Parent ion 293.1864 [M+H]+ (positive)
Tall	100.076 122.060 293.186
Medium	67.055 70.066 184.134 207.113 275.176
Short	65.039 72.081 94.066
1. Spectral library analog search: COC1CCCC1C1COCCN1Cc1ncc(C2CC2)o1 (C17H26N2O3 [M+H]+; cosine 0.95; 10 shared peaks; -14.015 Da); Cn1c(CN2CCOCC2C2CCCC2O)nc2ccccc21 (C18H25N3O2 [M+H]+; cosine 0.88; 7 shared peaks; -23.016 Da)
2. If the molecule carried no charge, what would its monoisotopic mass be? 292.1787
3. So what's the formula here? C16H24N2O3
4. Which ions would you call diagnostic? 100.076 = methylene-morpholinium
5. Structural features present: alcohol; tertiary amine; morpholine
6. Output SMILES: c1(CN2CCOCC2C2CCCC2O)ncc(C2CC2)o1
7. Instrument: Bruker timsTOF Pro 2
8. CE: stepped 20/40/60 eV
9. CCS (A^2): 170.8
